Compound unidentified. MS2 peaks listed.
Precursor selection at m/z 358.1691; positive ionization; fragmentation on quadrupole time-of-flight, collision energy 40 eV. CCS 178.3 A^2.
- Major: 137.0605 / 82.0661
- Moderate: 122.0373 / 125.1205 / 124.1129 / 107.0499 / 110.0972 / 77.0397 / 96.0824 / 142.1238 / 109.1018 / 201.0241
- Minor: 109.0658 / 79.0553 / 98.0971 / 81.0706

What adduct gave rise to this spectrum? [M+H]+
Formula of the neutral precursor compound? C17H27NO5S
Give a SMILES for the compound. COCCC1CCCCN(S(=O)(=O)c2cc(OC)cc(OC)c2)C1
